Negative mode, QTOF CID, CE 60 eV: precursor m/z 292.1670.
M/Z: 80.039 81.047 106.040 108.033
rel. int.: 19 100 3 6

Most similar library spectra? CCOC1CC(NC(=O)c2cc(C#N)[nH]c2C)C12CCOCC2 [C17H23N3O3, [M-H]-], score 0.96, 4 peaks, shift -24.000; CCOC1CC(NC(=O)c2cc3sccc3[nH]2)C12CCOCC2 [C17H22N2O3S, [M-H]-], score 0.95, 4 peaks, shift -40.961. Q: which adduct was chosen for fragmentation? [M-H]-. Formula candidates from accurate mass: C15H23N3O3 (+1.1 ppm), C10H24ClN7O (+4.1 ppm), C13H28NO4P (-4.5 ppm), C14H28ClNO3 (-5.1 ppm), C15H26ClF2N (+7.1 ppm); 13 CHNOPSFCl formulas within 10 ppm. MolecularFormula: C15H23N3O3. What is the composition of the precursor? C15H22N3O3-. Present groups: amide; methoxy; morpholine; imidazole. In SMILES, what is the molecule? COC1CCCC1C1COCCN1C(=O)c1c[nH]c(C)n1.
